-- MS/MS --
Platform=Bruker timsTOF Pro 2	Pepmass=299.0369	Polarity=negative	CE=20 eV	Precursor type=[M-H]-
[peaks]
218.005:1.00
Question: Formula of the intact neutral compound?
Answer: C11H13ClN4O2S
Question: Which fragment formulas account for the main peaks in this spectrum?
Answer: 218.005 C8H9ClNO2S-
Question: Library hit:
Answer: 2-chloro-N,3-dimethyl-N-[(4H-1,2,4-triazol-3-yl)methyl]benzene-1-sulfonamide
Question: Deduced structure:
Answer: c1nnc(CN(C)S(=O)(=O)c2cccc(C)c2Cl)[nH]1
